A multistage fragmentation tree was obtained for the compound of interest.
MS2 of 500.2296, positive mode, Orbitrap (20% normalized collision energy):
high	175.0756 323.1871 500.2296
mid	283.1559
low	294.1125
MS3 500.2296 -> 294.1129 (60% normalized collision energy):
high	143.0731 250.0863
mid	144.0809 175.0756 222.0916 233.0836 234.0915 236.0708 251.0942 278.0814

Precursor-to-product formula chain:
C28H30N5O4+ -(C10H14N4O)-> C18H16NO3+
Q: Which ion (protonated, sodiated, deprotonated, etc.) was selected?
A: [M+H]+
Q: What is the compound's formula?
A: C28H29N5O4
Q: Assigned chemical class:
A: Diazinanes / Piperazines
Q: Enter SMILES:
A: COc1cccc2c1OC1(C)CC2NC(=O)N1c1cccc(C(=O)N2CCN(c3ccccn3)CC2)c1
